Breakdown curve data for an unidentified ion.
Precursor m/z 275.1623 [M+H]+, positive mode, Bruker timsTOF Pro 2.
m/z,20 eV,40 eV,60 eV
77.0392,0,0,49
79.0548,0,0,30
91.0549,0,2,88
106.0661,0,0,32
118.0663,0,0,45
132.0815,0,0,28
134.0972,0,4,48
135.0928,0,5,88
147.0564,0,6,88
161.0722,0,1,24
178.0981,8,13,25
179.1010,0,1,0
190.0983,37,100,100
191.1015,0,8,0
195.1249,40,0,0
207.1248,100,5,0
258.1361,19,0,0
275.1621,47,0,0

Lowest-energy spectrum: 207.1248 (C10H15N4O+) on top. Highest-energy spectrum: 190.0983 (C10H12N3O+) on top.
Determine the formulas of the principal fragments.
258.1361 C13H16N5O+, 207.1248 C10H15N4O+, 195.1249 C9H15N4O+, 190.0983 C10H12N3O+, 178.0981 C9H12N3O+, 161.0722 C9H9N2O+, 147.0564 C8H7N2O+, 135.0928 C8H11N2+
Molecular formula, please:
C13H18N6O
Annotation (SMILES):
C1CCC(c2cc(C(N)=O)[nH]n2)CN1Cc1ncc[nH]1
